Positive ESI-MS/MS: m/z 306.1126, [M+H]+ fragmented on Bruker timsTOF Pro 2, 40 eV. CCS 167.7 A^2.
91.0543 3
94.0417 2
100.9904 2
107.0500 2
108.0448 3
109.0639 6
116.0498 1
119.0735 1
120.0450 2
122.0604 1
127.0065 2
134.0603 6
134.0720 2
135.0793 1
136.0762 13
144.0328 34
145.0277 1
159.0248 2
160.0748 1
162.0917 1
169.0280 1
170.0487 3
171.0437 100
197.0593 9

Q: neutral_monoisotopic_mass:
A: 305.1043
Q: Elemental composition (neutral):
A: C14H16ClN5O
Q: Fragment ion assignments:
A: 197.0593 C8H10ClN4+; 171.0437 C6H8ClN4+; 136.0762 C8H10NO+; 134.0603 C8H8NO+
Q: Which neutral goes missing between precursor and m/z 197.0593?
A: C6H7NO
Q: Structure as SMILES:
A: Nc1ncnc(N2CCN(c3ccc(O)cc3)CC2)c1Cl
